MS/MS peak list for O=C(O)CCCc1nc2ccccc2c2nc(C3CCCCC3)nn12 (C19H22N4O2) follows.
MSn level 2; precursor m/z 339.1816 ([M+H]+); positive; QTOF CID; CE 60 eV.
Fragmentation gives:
- 118.053 (27%)
- 125.108 (32%)
- 169.077 (45%)
- 172.087 (56%)
- 185.084 (25%) = C10H9N4+
- 211.098 (67%) = C12H11N4+
- 243.161 (100%)
- 279.161 (30%) = C17H19N4+
